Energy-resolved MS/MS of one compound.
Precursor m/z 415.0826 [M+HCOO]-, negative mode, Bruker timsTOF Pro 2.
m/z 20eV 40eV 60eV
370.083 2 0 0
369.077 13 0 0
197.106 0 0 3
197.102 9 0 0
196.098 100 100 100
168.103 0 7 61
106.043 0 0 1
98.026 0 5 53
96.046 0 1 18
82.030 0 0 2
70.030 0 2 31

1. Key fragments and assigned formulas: 369.077 C17H19Cl2N2O3-; 196.098 C10H14NO3-; 168.103 C9H14NO2-; 98.026 C4H4NO2-; 96.046 C5H6NO-; 70.030 C3H4NO-
2. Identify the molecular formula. C17H20Cl2N2O3
3. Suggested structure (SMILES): CC(NC(=O)C1CC(=O)N(c2cc(Cl)cc(Cl)c2)C1)C1CCCO1
